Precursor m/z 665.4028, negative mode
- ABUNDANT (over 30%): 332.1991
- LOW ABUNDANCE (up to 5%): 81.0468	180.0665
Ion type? [2M-H]-. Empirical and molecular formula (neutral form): C18H27N3O3. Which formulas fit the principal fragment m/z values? 332.1991 C18H26N3O3-. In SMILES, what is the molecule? CCC(CC)n1nc(C)cc1C(=O)NC1CC2CCC1(C(=O)O)C2. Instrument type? Bruker timsTOF Pro 2. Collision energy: stepped 20/40/60 eV. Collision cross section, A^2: 262.8.
